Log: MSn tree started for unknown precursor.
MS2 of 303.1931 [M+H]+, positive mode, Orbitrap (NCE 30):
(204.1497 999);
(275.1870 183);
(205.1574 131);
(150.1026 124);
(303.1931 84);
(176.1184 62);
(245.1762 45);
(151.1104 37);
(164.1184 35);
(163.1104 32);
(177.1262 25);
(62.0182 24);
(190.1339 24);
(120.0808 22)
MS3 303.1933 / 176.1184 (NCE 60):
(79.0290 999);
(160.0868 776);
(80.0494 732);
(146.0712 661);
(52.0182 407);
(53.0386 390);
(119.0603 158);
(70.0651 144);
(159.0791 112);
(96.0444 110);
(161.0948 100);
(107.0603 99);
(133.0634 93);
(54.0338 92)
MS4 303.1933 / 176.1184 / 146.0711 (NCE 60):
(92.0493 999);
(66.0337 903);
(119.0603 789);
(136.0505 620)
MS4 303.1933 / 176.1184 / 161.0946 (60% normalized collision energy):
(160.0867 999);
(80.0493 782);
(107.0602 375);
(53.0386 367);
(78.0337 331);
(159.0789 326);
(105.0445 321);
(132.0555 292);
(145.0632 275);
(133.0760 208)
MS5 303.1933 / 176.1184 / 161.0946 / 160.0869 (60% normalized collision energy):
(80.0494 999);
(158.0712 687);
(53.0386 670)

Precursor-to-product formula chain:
C15H23N6O+, minus C5H9N3O gives C10H14N3+, minus C2H6 gives C8H8N3+
C15H23N6O+, minus C5H9N3O gives C10H14N3+, minus CH3 gives C9H11N3+, minus H gives C9H10N3+
Molecular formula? C15H22N6O. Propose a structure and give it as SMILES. CC(C)c1nccc(N2CCCC(n3cc(CO)nn3)C2)n1.
